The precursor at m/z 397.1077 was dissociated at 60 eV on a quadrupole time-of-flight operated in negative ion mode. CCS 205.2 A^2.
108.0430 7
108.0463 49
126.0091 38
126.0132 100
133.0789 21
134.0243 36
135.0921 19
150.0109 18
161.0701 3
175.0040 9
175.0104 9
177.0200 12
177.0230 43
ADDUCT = [M-H]-
CANDIDATE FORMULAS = C19H11FN10 (-0.6 ppm), C20H19ClN4O3 (+1.0 ppm), C18H24ClN2O4P (-3.1 ppm), C9H25F2N6O3PS2 (+3.6 ppm), C16H23N4O4PS (-7.0 ppm); 187 CHNOPSFCl formulas within 10 ppm
FORMULA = C20H19ClN4O3
PRECURSOR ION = C20H18ClN4O3-
FRAGMENTS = 177.0230 C9H6ClN2-; 134.0243 C7H4NO2-; 108.0463 C6H6NO-
SMILES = CCNC(=O)COc1cccc(NC(=O)c2cnn(-c3cccc(Cl)c3)c2)c1
NAME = 1-(3-chlorophenyl)-N-{3-[(ethylcarbamoyl)methoxy]phenyl}-1H-pyrazole-4-carboxamide
